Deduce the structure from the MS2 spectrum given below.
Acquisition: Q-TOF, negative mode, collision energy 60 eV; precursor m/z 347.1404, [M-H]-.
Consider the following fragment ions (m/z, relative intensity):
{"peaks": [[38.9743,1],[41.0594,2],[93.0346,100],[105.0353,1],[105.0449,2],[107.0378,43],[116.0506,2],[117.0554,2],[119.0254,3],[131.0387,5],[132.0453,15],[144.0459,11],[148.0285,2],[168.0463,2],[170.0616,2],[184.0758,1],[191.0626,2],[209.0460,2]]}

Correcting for [M-H]-, the parent compound comes out at 347.1404 + 1.0073 = 348.1477 Da.
Formula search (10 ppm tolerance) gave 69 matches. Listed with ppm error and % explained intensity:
C21H20N2O3 +0.8 ppm, 96%
C15H21N6O2P +3.8 ppm, 98%
C14H17FN8O2 +5.2 ppm, 98%
Rather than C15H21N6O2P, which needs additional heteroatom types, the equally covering C21H20N2O3 is selected (+0.8 ppm, RDBE 13).
Given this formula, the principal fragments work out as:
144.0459 C9H6NO-, loss of C12H13NO2
132.0453 C8H6NO-, loss of C13H13NO2
131.0387 C8H5NO-, loss of C13H14NO2
107.0378 C6H5NO-, loss of C15H14NO2
93.0346 C6H5O-, loss of C15H14N2O2
Assign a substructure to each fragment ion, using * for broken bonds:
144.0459 *CNC(=O)c1ccccc1C*
107.0378 *Cc1ccc(O*)nc1
93.0346 *Oc1ccccc1
Our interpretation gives 2-(methoxymethyl)-N-[(6-phenoxypyridin-3-yl)methyl]benzamide (C21H20N2O3): COCc1ccccc1C(=O)NCc1ccc(Oc2ccccc2)nc1
